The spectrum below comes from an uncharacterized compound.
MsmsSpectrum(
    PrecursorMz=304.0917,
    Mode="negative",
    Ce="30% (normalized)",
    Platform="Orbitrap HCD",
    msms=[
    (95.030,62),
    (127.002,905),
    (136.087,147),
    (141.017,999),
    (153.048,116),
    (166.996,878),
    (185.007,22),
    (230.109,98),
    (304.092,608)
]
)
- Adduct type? [M-H]-
- Give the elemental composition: C15H16FN3OS
- Any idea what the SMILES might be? c1(SCC(=O)Nc2c3c(nn2C)CCC3)ccc(F)cc1
